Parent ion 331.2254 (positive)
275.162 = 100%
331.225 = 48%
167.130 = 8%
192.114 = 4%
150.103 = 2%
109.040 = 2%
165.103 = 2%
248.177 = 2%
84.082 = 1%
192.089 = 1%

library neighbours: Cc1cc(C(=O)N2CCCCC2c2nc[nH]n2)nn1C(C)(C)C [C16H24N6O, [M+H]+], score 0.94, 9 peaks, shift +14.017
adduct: [M+H]+
neutral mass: 330.2168
formula: C17H26N6O
neutral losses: C4H8 (butene) to 275.162
groups: amide, piperidine, pyrazole
smiles: Cc1nc(C2CCCCN2C(=O)c2cc(C)n(C(C)(C)C)n2)n[nH]1
instrument: Bruker timsTOF Pro 2
collision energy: 20 eV
ccs: 183.6
